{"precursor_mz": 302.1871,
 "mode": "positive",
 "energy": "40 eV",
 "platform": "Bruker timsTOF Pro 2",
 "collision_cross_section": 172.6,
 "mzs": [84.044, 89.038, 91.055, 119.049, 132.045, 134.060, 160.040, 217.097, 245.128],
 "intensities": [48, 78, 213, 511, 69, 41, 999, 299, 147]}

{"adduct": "[M+H]+", "neutral_mass": "301.1790", "formula": "C17H23N3O2", "fragments": "245.128 C14H17N2O2+; 217.097 C12H13N2O2+; 160.040 C9H6NO2+; 132.045 C8H6NO+; 119.049 C8H7O+; 91.055 C7H7+; 89.038 C7H5+; 84.044 C4H6NO+", "smiles": "O=C(NCc1cccc(C(=O)N2CCCCC2)c1)N1CCC1"}
